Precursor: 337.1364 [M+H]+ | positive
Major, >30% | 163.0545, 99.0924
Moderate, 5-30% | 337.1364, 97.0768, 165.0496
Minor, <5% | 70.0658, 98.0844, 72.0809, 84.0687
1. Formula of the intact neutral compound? C12H24N4O3S2
2. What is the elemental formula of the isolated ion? C12H25N4O3S2+
3. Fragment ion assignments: 163.0545 C5H11N2O2S+; 99.0924 C5H11N2+; 97.0768 C5H9N2+; 70.0658 C4H8N+
4. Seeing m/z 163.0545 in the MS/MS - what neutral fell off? C7H14N2OS
5. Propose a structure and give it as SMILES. CSCC(=O)N1CCN(S(=O)(=O)N2CCN(C)CC2)CC1
6. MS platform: Bruker timsTOF Pro 2
7. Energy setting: 20/40/60 eV combined
8. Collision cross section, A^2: 166.8
